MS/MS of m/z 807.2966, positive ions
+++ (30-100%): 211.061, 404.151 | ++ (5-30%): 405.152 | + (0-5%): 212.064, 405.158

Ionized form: [2M+H]+. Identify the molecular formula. C17H21N7O3S. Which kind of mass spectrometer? Bruker timsTOF Pro 2. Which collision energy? stepped 20/40/60 eV. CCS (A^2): 272.6.
